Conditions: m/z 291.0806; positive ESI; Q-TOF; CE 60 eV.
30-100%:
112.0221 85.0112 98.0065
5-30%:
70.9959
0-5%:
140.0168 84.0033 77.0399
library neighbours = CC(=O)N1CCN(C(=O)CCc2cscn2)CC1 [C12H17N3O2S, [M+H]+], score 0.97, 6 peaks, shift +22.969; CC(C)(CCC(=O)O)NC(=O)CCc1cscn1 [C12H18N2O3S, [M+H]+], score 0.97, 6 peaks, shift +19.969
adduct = [M+H]+
candidate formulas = C14H11F5O (+1.1 ppm), C8H13F3N2O6 (+2.6 ppm), C14H14N2O3S (+2.8 ppm), C9H14F4N2O2S (+7.3 ppm); 53 CHNOPSFCl formulas within 10 ppm
formula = C14H14N2O3S
fragments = 140.0168 C6H6NOS+; 112.0221 C5H6NS+; 98.0065 C4H4NS+
name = 2-methyl-4-[3-(1,3-thiazol-4-yl)propanamido]benzoic acid
smiles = Cc1cc(NC(=O)CCc2cscn2)ccc1C(=O)O
